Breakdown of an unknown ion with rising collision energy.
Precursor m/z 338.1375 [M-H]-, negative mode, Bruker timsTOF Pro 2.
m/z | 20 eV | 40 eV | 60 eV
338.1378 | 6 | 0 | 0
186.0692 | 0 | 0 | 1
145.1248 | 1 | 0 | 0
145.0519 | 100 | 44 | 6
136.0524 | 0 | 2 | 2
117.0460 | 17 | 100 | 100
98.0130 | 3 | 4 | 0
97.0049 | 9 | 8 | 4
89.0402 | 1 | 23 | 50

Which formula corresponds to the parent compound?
C16H17N7O2
Annotated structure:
n1nn(C(C)C(=O)NCc2nc(C3CC3)no2)nc1-c1ccccc1
